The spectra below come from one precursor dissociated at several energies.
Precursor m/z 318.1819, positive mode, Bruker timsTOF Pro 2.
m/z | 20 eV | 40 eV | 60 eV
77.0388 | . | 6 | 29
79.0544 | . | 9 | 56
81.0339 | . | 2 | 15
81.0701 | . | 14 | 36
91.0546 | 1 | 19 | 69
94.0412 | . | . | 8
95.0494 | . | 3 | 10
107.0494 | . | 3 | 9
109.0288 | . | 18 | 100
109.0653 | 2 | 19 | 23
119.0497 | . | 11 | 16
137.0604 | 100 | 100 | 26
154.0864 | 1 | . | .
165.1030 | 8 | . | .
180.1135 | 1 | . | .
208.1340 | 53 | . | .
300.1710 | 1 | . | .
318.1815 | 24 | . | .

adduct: [M+H]+
formula: C17H23N3O3
smiles: C1CC1c1noc(C(NC(=O)c2occc2C(C)C)C(C)C)n1
name: N-[1-(3-cyclopropyl-1,2,4-oxadiazol-5-yl)-2-methylpropyl]-3-(propan-2-yl)furan-2-carboxamide
